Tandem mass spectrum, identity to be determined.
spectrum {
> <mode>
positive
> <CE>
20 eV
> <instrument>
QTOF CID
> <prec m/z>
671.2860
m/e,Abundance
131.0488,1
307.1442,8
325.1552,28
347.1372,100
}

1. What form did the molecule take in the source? [2M+Na]+
2. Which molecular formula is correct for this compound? C19H20N2O3
3. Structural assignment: CN(Cc1cc2ccccc2o1)C(=O)NCc1ccccc1CO
